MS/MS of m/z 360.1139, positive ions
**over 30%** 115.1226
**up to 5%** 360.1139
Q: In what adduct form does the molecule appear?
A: [M+H]+
Q: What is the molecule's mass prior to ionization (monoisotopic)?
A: 359.1070
Q: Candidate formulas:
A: C15H22ClN3O3S (-1.2 ppm), C12H16F2N7O2P (-1.4 ppm), C9H23ClN7O2PS (+1.7 ppm), C11H23FN3O5PS (-3.9 ppm); 44 CHNOPSFCl formulas within 5 ppm
Q: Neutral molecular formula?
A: C15H22ClN3O3S
Q: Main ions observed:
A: 115.1226 C6H15N2+
Q: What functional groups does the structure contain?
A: sulfone, tertiary amine, urea, benzene ring, piperazine, aryl chloride
Q: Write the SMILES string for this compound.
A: CCN1CCN(C(=O)NCCS(=O)(=O)c2ccc(Cl)cc2)CC1
Q: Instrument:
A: Orbitrap ID-X
Q: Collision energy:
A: 15% (normalized)
